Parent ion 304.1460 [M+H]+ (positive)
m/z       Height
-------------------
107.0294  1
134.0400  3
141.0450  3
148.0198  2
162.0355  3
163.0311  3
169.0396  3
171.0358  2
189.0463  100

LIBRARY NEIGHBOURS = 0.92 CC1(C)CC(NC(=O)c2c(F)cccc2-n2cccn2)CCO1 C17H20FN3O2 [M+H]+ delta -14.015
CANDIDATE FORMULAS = C16H18FN3O2 (+1.4 ppm), C13H19F2N3O3 (-2.4 ppm), C15H23ClFNO2 (-4.7 ppm); 28 CHNOPSFCl formulas within 10 ppm
FORMULA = C16H18FN3O2
FRAGMENTS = 189.0463 C10H6FN2O+, 162.0355 C9H5FNO+, 134.0400 C8H5FN+
RDBE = 9
GROUPS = amide; benzene ring; pyrazole; aryl fluoride
SMILES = C1(CCNC(=O)c2c(F)cccc2-n2cccn2)CCOC1
NAME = 2-fluoro-N-[2-(oxolan-3-yl)ethyl]-6-(1H-pyrazol-1-yl)benzamide
INSTRUMENT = Bruker timsTOF Pro 2
COLLISION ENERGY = 40 eV
CCS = 163.5
